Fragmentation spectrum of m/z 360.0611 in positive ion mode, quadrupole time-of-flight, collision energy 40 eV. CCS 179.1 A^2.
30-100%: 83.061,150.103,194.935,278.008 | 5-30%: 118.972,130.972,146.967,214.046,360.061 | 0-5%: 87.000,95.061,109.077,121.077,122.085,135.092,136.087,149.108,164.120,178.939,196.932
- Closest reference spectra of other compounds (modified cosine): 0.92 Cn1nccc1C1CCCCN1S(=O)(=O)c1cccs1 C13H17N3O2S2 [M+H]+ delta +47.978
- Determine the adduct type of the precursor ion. [M+H]+
- Elemental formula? C14H18ClN3O2S2
- Assign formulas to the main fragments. 278.008 C10H13ClNO2S2+; 194.935 C5H4ClO2S2+; 150.103 C8H12N3+; 130.972 C5H4ClS+; 83.061 C4H7N2+
- SMILES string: Cc1cc(S(=O)(=O)N2CCCCC2c2ccnn2C)sc1Cl
